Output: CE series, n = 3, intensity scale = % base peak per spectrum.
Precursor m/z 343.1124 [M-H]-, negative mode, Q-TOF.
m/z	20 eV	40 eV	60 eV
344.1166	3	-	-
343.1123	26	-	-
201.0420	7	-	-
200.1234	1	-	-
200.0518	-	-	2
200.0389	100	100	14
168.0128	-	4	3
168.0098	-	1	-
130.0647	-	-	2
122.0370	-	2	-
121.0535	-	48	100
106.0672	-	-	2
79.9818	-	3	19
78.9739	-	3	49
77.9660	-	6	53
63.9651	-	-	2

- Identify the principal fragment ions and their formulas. 200.0389 C8H10NO3S-; 79.9818 H2NO2S-; 78.9739 HNO2S-; 77.9660 NO2S-
- Chemical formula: C18H20N2O3S
- Connectivity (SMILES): c12ccccc1c(CCNS(=O)(=O)c1cc(C)ccc1OC)c[nH]2
